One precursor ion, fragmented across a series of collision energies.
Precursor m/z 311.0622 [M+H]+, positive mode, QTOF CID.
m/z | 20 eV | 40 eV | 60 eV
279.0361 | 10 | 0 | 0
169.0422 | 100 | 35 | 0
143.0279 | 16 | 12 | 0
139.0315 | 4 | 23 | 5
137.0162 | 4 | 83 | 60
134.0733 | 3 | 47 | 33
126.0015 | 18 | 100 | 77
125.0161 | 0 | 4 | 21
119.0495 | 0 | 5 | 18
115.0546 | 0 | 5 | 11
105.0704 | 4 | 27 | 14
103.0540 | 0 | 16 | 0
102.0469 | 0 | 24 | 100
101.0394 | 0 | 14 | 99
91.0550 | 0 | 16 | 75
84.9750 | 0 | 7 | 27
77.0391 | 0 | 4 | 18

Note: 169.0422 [C9H10ClO+] is the top peak at low CE, replaced by 102.0469 [C8H6+] once the energy is high.
Fragments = 279.0361 C13H12ClN2OS+; 169.0422 C9H10ClO+; 143.0279 C5H7N2OS+; 139.0315 C8H8Cl+; 137.0162 C6H5N2S+; 126.0015 C5H4NOS+; 125.0161 C5H5N2S+; 119.0495 C8H7O+
Formula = C14H15ClN2O2S
Smiles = COCC(NC(=O)c1csnc1C)c1ccc(Cl)cc1
